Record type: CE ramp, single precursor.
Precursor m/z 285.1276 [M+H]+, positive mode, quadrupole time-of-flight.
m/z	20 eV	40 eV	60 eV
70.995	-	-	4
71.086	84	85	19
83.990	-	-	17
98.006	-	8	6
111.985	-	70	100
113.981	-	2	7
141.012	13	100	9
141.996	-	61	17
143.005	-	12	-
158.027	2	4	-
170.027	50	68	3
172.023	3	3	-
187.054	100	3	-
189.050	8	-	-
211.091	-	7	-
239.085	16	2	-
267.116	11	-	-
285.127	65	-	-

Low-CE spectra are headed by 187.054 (C7H11N2O2S+); high-CE spectra are headed by 111.985 (C4H2NOS+).
1. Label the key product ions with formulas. 267.116 C13H19N2O2S+, 239.085 C11H15N2O2S+, 187.054 C7H11N2O2S+, 170.027 C7H8NO2S+, 143.005 C5H5NO2S+, 141.996 C5H4NO2S+, 141.012 C5H5N2OS+, 111.985 C4H2NOS+
2. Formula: C13H20N2O3S
3. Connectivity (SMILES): CCOC(=O)c1csc(CNC(=O)C(C)(C)CC)n1
4. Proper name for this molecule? ethyl 2-[(2,2-dimethylbutanamido)methyl]-1,3-thiazole-4-carboxylate
